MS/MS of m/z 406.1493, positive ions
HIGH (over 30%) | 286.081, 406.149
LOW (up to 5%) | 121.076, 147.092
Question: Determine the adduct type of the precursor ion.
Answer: [M+H]+
Question: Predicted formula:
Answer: C22H20FN5S
Question: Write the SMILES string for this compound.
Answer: Cc1sc2ncnc(N3CCN(c4ccccn4)CC3)c2c1-c1ccc(F)cc1
Question: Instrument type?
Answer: Orbitrap ID-X
Question: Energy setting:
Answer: NCE 20
